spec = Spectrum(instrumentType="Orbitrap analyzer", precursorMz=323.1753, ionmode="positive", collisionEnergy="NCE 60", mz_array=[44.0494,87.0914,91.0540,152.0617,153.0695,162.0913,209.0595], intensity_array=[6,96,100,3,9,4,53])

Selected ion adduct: [M+H]+
Formula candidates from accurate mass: C20H22N2O2 (-0.3 ppm), C12H24ClFN6O (-1.2 ppm), C13H22N8S (-2.5 ppm), C14H28Cl2N4 (-3.3 ppm); 14 CHNOPSFCl formulas within 5 ppm
Neutral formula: C20H22N2O2
Interpreted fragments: 162.0913 C10H12NO+; 91.0540 C7H7+; 87.0914 C4H11N2+; 44.0494 C2H6N+
Predicted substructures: amide, benzene ring, piperazine
Structure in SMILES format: O=C(Cc1ccccc1)N1CCN(C(=O)Cc2ccccc2)CC1
Give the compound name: 1,4-bis(phenylacetyl)piperazine
